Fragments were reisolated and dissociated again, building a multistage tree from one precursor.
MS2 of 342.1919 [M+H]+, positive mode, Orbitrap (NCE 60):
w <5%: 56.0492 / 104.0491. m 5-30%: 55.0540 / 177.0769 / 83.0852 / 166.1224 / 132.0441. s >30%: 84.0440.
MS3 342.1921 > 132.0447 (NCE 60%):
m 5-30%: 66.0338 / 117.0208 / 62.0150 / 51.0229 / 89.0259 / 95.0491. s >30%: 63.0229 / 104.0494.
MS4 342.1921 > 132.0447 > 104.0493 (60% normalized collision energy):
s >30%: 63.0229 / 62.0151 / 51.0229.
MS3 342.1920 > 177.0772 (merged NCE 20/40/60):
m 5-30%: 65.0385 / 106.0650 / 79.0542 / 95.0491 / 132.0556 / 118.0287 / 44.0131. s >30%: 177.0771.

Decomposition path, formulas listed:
C18H24N5O2+ -(C10H15NO)-> C8H9N4O+
1. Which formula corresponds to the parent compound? C18H23N5O2
2. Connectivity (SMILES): Cn1nnc2cc(C(=O)NC3CC(=O)N(C4CCCCC4)C3)ccc21
